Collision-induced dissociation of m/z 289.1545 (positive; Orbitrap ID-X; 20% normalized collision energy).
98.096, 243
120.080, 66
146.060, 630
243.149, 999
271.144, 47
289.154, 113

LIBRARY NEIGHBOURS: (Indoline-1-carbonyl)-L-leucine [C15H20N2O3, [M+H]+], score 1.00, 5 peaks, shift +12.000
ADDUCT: [M+H]+
CANDIDATE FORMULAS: C16H20N2O3 (-0.6 ppm), C8H22ClFN6O2 (-1.6 ppm), C12H24F3O2P (+2.2 ppm); 13 CHNOPSFCl formulas within 5 ppm
FORMULA: C16H20N2O3
SMILES: O=C(NC1(C(=O)O)CCCCC1)N1CCc2ccccc21
